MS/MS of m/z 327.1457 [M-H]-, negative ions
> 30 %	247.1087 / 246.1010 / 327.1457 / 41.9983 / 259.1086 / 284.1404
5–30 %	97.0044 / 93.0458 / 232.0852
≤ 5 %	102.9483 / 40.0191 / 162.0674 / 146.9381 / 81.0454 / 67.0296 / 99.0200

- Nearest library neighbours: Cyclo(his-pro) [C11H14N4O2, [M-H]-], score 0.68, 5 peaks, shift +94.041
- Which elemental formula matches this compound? C17H20N4O3
- Diagnostic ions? 41.9983 = cyanate
- Which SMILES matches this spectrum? O(C)c1cccc(CCCN2C(=O)NC(Cc3cnc[nH]3)C2=O)c1
- Instrument: Orbitrap ID-X, MSn scans merged into one pseudo-MS2
- Which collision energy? NCE 20/30/40/45/60 merged
